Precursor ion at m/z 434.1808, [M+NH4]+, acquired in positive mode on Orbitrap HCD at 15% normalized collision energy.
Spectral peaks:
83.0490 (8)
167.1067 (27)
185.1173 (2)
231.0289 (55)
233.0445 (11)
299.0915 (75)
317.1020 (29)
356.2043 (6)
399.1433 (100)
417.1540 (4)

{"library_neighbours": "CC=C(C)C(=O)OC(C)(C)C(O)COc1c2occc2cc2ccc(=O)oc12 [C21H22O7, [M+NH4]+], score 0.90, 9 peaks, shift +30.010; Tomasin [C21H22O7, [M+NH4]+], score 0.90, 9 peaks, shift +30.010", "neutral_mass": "416.1471", "formula": "C22H24O8", "neutral_losses": "H3N (ammonia from the adduct) to 417.1540", "class": "Phenylpropanoids and polyketides > Coumarins and derivatives > Furanocoumarins", "smiles": "CC=C(C)C(=O)OC(COc1c2occc2c(OC)c2ccc(=O)oc12)C(C)(C)O"}
